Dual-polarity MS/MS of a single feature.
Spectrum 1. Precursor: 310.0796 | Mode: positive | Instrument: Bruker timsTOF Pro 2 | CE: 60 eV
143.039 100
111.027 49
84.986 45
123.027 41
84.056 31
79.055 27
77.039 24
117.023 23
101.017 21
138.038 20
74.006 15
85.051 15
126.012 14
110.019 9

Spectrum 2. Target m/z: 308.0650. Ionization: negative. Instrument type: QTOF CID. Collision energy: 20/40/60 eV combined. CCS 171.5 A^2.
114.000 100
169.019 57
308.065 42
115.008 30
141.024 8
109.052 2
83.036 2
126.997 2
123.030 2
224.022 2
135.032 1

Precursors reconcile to 309.0723 from 310.0796 as [M+H]+, 309.0723 from 308.0650 as [M-H]-.
Chemical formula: C12H15N5OS2
What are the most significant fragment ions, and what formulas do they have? from the [M+H]+ precursor, 143.039 C4H7N4S+; 123.027 C7H7S+; 117.023 C2H5N4S+; 111.027 C6H7S+; 84.986 C2HN2S+
SMILES: CC(Sc1nnc(N)[nH]1)C(=O)N1CCc2sccc2C1
